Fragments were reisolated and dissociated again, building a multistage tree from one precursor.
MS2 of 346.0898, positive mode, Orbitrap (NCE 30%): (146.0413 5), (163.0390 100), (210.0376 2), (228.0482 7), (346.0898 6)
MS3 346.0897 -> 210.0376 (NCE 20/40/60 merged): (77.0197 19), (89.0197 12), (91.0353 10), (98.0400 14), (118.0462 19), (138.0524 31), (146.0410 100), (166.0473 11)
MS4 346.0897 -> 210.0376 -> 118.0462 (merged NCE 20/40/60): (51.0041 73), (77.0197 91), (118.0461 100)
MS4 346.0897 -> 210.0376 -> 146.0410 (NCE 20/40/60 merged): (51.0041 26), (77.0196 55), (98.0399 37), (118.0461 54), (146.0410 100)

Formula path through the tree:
C15H15F3NO5+ -(C8H8O2)-> C7H7F3NO3+ -(C2HFO3)-> C5H6F2N+
C15H15F3NO5+ -(C8H8O2)-> C7H7F3NO3+ -(CHFO2)-> C6H6F2NO+
{"adduct": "[M+H]+", "formula": "C15H14F3NO5", "smiles": "O=C(c1ccc2c(c1)OCCO2)N1CCC(C(=O)O)(C(F)(F)F)C1"}
